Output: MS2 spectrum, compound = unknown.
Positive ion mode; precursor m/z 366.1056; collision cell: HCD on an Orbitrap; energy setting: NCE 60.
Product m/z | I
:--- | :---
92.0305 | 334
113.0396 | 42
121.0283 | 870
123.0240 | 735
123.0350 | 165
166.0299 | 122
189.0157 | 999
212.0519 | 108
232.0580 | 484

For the [M+H]+ case the neutral comes to 366.1056 - 1.0073 = 365.0983 Da.
Mass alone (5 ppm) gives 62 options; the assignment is C17H14F3N3O3, error -1.1 ppm, RDBE 11.
MS2 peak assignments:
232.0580 C10H9F3NO2+, loss of C7H6N2O
189.0157 C8H4F3O2+, loss of C9H11N3O
166.0299 C8H5FNO2+, loss of C9H10F2N2O
123.0240 C7H4FO+, loss of C10H11F2N3O2
121.0283 C7H5O2+, loss of C10H10F3N3O
Which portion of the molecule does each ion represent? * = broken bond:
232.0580 *CCNC(=O)c1ccccc1OC(F)(F)F
189.0157 *C(=O)c1ccccc1OC(F)(F)F
121.0283 *Oc1ccccc1C(*)=O
Result: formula C17H14F3N3O3, SMILES O=C(NCCn1cc(-c2ccco2)cn1)c1ccccc1OC(F)(F)F
